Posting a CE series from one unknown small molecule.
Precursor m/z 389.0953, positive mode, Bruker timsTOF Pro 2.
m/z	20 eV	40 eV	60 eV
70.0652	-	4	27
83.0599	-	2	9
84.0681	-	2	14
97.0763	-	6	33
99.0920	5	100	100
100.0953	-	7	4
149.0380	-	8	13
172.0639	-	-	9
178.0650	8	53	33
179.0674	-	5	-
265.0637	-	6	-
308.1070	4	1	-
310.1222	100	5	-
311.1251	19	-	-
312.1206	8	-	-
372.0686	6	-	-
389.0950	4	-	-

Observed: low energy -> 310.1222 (C14H20N3O3S+) base peak; high energy -> 99.0920 (C5H11N2+) base peak.
{"adduct": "[M+H]+", "fragments": "310.1222 C14H20N3O3S+, 149.0380 C4H9N2O2S+, 99.0920 C5H11N2+, 97.0763 C5H9N2+, 84.0681 C4H8N2+, 70.0652 C4H8N+", "formula": "C14H20N4O5S2", "smiles": "CCS(=O)(=O)c1ccc2oc(CN3CCN(S(N)(=O)=O)CC3)nc2c1"}
